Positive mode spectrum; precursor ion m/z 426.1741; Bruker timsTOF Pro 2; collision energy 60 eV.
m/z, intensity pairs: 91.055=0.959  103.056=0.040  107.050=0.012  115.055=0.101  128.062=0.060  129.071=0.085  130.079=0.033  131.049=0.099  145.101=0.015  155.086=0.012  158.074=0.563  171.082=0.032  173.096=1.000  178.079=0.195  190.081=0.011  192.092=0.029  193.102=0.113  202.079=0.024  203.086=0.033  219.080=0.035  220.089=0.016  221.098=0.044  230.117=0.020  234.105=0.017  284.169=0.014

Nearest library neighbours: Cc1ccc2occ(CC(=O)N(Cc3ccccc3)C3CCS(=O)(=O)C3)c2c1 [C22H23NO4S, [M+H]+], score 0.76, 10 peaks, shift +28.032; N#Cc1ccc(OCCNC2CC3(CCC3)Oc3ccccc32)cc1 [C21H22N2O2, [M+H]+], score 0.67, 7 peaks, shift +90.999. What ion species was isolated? [M+H]+. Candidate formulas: C15H29FN5O4PS (+1.5 ppm), C24H27NO4S (+1.8 ppm), C11H27ClF3N9OS (-7.4 ppm); 149 CHNOPSFCl formulas within 10 ppm. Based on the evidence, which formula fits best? C24H27NO4S. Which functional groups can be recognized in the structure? amide; sulfone; benzene ring; furan. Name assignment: N-benzyl-N-(1,1-dioxo-1lambda6-thiolan-3-yl)-2-[5-(propan-2-yl)-1-benzofuran-3-yl]acetamide. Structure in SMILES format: CC(C)c1ccc2occ(CC(=O)N(Cc3ccccc3)C3CCS(=O)(=O)C3)c2c1.
